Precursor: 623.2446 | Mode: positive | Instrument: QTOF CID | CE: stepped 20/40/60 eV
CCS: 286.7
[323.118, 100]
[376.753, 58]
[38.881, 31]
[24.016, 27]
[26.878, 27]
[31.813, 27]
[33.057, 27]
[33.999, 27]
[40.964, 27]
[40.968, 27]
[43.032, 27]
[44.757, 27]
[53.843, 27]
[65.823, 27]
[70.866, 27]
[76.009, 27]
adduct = [2M+Na]+
formula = C17H17FN2O2
precursor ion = C34H34F2N4NaO4+
groups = lactam, methoxy, aniline nitrogen, benzene ring, aryl fluoride
smiles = COc1ccc(CN2CCNC(=O)c3ccccc32)cc1F
name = 1-[(3-fluoro-4-methoxyphenyl)methyl]-2,3,4,5-tetrahydro-1H-1,4-benzodiazepin-5-one
